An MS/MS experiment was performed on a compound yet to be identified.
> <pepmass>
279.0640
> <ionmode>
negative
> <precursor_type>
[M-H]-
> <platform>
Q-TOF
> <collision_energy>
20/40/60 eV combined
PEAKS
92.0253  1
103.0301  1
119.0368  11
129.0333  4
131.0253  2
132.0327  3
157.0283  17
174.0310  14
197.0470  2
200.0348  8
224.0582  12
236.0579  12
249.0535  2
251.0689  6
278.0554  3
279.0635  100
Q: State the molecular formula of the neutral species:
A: C13H8N6O2
Q: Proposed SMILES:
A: O=c1[nH]c2cccc(-c3nc(-c4cnccn4)no3)c2[nH]1
Q: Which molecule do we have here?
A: 4-[3-(pyrazin-2-yl)-1,2,4-oxadiazol-5-yl]-2,3-dihydro-1H-1,3-benzodiazol-2-one
